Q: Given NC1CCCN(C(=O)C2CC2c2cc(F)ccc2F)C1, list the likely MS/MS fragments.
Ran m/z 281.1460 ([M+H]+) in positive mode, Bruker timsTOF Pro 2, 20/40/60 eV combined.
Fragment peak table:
mz,intensity,formula
84.081,59,C5H10N+
127.036,55,C7H5F2+
133.046,46,
151.036,18,C9H5F2+
153.052,42,C9H7F2+
181.047,47,C10H7F2O+
264.120,100,C15H16F2NO+
281.147,33,C15H19F2N2O+
Collision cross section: 165.2
